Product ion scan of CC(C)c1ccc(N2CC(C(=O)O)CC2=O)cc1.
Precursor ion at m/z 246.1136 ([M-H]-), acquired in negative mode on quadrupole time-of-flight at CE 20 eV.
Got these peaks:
moz = [99.0092,134.0979,202.1241,216.1028,246.1142];
intensity = [379,41,999,108,630];
assignment = ["C4H3O3-","C9H12N-","C13H16NO-","C13H14NO2-","C14H16NO3-"]
